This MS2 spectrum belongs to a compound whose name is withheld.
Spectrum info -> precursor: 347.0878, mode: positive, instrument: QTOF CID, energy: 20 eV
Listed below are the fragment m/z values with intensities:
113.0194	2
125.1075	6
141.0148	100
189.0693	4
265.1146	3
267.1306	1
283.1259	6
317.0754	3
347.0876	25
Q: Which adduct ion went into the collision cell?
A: [M+H]+
Q: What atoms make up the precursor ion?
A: C14H17F2N2O4S+
Q: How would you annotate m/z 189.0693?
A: C7H13N2O2S+
Q: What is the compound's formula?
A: C14H16F2N2O4S
Q: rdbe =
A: 7
Q: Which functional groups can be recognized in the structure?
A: amide, sulfonamide, benzene ring, piperazine, aryl fluoride
Q: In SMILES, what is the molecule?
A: O=C(c1ccc(F)c(F)c1)N1CCN(S(=O)(=O)C2COC2)CC1
